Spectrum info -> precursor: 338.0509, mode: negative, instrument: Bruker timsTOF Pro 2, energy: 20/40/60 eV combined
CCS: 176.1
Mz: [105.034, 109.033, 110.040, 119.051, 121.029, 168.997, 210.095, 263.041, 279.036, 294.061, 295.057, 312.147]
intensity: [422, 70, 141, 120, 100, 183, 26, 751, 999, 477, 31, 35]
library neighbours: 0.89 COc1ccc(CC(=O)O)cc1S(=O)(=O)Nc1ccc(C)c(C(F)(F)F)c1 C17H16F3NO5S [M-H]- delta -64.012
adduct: [M-H]-
candidate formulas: C15H14FNO5S (+1.5 ppm), C12H19Cl2N3O2S (+2.0 ppm), C8H19Cl2N3O7 (-5.4 ppm), C11H7F6N5O (+8.0 ppm); 98 CHNOPSFCl formulas within 10 ppm
formula: C15H14FNO5S
neutral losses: CO2 (carbon dioxide) to 294.061
smiles: COc1ccc(CC(=O)O)cc1S(=O)(=O)Nc1cccc(F)c1
